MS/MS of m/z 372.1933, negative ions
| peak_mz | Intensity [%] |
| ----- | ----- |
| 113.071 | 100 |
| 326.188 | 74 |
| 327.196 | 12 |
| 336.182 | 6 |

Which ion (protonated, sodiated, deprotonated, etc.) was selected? [M+HCOO]-
Formula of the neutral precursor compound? C19H25N3O2
Assign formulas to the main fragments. 327.196 C19H25N3O2-; 326.188 C19H24N3O2-; 113.071 C5H9N2O-
Elucidated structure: O=C1CCN(C(=O)NCC2CC23CCCc2ccccc23)CCN1
Instrument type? Bruker timsTOF Pro 2
CE: 20/40/60 eV combined
Collision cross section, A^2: 192.5
